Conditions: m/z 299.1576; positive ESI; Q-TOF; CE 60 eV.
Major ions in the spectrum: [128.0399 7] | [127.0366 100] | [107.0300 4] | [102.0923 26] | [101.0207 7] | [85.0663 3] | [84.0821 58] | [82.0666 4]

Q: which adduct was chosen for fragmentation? [M+H]+. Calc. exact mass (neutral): 298.1493. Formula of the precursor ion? C15H21F2N2O2+. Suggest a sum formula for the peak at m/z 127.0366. C7H5F2+. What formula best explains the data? C15H20F2N2O2. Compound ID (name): (2R)-N-[2-(3,4-difluorophenyl)propyl]-2-(hydroxymethyl)pyrrolidine-1-carboxamide. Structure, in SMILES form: CC(CNC(=O)N1CCCC1CO)c1ccc(F)c(F)c1.
